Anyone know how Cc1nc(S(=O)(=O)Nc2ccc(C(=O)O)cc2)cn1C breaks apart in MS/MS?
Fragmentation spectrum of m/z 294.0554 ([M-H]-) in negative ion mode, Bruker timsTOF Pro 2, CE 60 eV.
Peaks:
high: 91.042 | mid: 90.035 [C6H4N-]	92.050 [C6H6N-]	94.052	95.024	95.061 [C5H7N2-]	118.067	170.073
Ion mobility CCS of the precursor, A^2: 169.0
